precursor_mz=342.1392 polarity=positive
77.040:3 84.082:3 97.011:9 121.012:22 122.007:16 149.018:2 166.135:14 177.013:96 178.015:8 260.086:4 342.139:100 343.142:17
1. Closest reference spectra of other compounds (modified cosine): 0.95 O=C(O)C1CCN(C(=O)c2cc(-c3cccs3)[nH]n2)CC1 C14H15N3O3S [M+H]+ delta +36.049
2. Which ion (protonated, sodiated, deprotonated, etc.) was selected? [M+H]+
3. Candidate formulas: C14H17F6N3 (-2.2 ppm), C17H19N5OS (+2.6 ppm), C12H19F4N5S (+6.4 ppm), C21H21ClFN (-8.0 ppm); 55 CHNOPSFCl formulas within 10 ppm
4. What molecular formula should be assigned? C17H19N5OS
5. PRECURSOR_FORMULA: C17H20N5OS+
6. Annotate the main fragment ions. 260.086 C13H14N3OS+; 177.013 C8H5N2OS+; 166.135 C9H16N3+
7. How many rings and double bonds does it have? 11
8. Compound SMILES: Cc1n[nH]cc1C1CCN(C(=O)c2cc(-c3cccs3)n[nH]2)CC1
9. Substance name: 4-(3-methyl-1H-pyrazol-4-yl)-1-[3-(thiophen-2-yl)-1H-pyrazole-5-carbonyl]piperidine
10. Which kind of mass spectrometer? Bruker timsTOF Pro 2
11. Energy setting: 20/40/60 eV combined
12. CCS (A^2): 188.3
